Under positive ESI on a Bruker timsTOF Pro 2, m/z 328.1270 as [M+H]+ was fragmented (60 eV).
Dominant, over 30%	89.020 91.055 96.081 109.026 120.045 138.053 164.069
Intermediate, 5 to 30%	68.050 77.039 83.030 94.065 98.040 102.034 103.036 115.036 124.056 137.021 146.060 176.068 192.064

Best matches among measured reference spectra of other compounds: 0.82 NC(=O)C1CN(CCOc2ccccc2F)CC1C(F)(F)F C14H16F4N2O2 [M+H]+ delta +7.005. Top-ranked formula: C15H16F3N3O2. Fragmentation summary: 164.069 C7H9F3N+; 146.060 C9H8NO+; 138.053 C5H7F3N+; 137.021 C5H4F3O+; 109.026 C4H4F3+; 102.034 C7H4N+; 89.020 C4H3F2+; 68.050 C4H6N+. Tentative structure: N#Cc1ccccc1OCCN1CC(C(N)=O)C(C(F)(F)F)C1.
